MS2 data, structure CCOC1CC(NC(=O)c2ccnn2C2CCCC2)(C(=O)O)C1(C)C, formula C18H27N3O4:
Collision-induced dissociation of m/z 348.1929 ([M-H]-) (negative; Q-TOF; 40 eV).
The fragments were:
#1 67.0295/100 (C3H3N2-)
#2 107.0373/26 (C6H5NO-)
#3 108.0813/67
#4 122.0607/37 (C7H8NO-)
#5 135.0926/31 (C8H11N2-)
#6 136.0506/14 (C6H6N3O-)
#7 189.0901/26
#8 190.0980/14 (C10H12N3O-)
#9 204.1141/40 (C11H14N3O-)
#10 236.1408/14 (C12H18N3O2-)
#11 248.1045/14 (C12H14N3O3-)
#12 258.1604/17 (C15H20N3O-)
CCS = 202.5
